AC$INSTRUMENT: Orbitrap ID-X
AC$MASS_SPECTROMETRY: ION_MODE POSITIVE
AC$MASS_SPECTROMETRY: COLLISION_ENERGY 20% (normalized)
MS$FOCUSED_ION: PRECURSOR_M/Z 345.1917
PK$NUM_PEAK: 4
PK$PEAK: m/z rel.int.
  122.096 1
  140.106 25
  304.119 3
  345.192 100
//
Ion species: [M+H]+. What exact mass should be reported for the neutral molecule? 344.1848. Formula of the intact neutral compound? C18H24N4O3. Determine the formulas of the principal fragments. 140.106 C8H14NO+. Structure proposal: CC1(c2cccc(NC(=O)CCC3CCNCC3)c2)NC(=O)NC1=O.
